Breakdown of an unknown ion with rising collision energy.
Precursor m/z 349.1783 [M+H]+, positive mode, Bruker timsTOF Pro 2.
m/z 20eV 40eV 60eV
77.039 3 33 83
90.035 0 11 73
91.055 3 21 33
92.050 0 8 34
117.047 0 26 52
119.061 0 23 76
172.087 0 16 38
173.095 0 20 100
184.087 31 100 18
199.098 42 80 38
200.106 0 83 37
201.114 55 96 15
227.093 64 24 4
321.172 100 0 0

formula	C19H20N6O
smiles	C#CCCC1(CCC(=O)Nc2cccc(-c3nc(C4CC4)n[nH]3)c2)N=N1
